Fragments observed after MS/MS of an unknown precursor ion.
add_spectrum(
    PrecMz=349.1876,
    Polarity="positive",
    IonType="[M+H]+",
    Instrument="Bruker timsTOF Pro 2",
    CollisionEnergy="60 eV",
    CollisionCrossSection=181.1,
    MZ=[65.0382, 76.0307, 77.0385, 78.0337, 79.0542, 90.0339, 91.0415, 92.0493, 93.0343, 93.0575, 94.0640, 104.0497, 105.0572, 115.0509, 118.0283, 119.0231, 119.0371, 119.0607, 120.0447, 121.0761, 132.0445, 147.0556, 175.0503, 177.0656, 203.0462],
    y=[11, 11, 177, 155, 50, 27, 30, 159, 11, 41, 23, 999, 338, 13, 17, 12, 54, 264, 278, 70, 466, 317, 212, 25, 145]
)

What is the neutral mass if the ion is [M+H]+? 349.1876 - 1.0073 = 348.1803 Da.
With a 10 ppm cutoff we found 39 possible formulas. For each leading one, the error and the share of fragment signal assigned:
C17H24N4O4 +1.6 ppm, 99%
C17H25ClN6 -7.5 ppm, 95%
C13H20N10O2 +9.3 ppm, 96%
Taking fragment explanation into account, C17H24N4O4 ranks highest (+1.6 ppm; RDBE 8).
Reading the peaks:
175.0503 C9H7N2O2+, loss of C8H18N2O2
147.0556 C8H7N2O+, loss of C9H18N2O3
132.0445 C8H6NO+, loss of C9H19N3O3
120.0447 C7H6NO+, loss of C10H19N3O3
119.0607 C7H7N2+, loss of C10H18N2O4
105.0572 C7H7N+, loss of C10H18N3O4
104.0497 C7H6N+, loss of C10H19N3O4
This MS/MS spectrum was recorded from CNC(=O)NC(=O)CNc1cccc(C(=O)N2CCCC(CO)C2)c1, which has the formula C17H24N4O4.
